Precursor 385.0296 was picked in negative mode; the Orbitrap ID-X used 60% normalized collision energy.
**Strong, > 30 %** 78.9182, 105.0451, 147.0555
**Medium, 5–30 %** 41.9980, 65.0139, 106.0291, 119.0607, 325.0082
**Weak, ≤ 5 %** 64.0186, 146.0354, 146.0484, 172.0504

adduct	[M-H]-
neutral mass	386.0378
precursor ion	C17H14BrN4O2-
fragments	325.0082 C15H10BrN4-, 147.0555 C8H7N2O-, 119.0607 C7H7N2-, 105.0451 C6H5N2-, 78.9182 Br-, 65.0139 C3HN2-, 41.9980 CNO-
diagnostic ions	78.9182 = bromide, 41.9980 = cyanate
formula	C17H15BrN4O2
rdbe	12
groups	amide, benzene ring, furan, pyrazole, aryl bromide
smiles	CC(=NNC(=O)c1cc(-c2ccc(C)o2)[nH]n1)c1ccc(Br)cc1
